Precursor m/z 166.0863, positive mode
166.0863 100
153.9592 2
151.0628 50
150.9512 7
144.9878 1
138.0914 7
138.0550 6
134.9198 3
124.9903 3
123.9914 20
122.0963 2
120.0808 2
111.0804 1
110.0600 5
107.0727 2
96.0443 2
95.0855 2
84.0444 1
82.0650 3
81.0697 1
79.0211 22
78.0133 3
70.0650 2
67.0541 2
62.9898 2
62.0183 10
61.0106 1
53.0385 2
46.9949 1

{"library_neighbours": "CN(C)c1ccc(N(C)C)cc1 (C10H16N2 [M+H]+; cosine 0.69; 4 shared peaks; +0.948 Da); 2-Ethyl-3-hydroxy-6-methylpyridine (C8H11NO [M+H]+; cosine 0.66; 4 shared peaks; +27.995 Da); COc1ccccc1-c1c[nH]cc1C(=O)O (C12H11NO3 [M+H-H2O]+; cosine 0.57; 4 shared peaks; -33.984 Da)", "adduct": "[M+H-H2O]+", "formula": "C9H13NO3", "fragments": "151.0628 C8H9NO2+, 138.0914 C8H12NO+, 138.0550 C7H8NO2+", "groups": "carboxylic acid; amide", "smiles": "O=C(O)C1(C(=O)NC2CC2)CCC1", "instrument": "Orbitrap ID-X", "collision_energy": "20% (normalized)"}
